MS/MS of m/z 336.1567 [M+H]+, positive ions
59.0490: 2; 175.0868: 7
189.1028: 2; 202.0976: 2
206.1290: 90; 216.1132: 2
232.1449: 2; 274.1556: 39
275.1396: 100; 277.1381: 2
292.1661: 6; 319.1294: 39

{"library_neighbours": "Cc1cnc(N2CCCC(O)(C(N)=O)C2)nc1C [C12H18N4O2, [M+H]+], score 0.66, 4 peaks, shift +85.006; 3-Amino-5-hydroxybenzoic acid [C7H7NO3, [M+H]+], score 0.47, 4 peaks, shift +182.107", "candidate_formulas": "C15H26ClNO5 (-1.6 ppm), C15H27FNO2PS (+3.0 ppm), C16H21N3O5 (+3.9 ppm), C16H21F4NO2 (-4.2 ppm); 21 CHNOPSFCl formulas within 5 ppm", "formula": "C16H21N3O5", "smiles": "c1cc(N2CCN(C(=O)C(C)(OC)C(=O)O)CC2)ccc1C(N)=O", "instrument": "Orbitrap ID-X", "collision_energy": "NCE 20%"}
